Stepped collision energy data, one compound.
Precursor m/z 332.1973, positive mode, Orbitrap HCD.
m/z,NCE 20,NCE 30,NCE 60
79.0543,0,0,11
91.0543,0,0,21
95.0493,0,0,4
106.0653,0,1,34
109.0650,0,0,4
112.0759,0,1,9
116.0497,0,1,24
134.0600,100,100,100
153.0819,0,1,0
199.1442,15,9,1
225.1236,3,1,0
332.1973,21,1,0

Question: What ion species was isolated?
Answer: [M+H]+
Question: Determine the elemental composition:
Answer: C18H25N3O3
Question: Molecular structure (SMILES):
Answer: CNc1ccccc1C(=O)N1CCC(C(=O)N2CCOCC2)CC1
